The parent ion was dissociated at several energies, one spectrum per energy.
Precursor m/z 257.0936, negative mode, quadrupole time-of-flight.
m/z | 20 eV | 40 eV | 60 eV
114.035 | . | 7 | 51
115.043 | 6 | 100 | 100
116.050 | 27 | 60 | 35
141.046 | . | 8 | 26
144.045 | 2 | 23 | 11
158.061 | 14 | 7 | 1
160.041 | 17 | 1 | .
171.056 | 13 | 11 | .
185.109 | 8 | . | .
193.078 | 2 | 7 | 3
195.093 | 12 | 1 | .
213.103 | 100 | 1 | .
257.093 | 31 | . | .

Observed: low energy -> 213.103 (C13H13N2O-) base peak; high energy -> 115.043 (C8H5N-) base peak.
1. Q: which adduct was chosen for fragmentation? [M-H]-
2. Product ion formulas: 213.103 C13H13N2O-, 195.093 C13H11N2-, 171.056 C10H7N2O-, 158.061 C10H8NO-, 144.045 C9H6NO-, 141.046 C9H5N2-, 116.050 C8H6N-, 115.043 C8H5N-
3. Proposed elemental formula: C14H14N2O3
4. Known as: 2-[1-(1H-indol-4-yl)-N-(prop-2-en-1-yl)formamido]acetic acid
5. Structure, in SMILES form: C=CCN(CC(=O)O)C(=O)c1cccc2[nH]ccc12
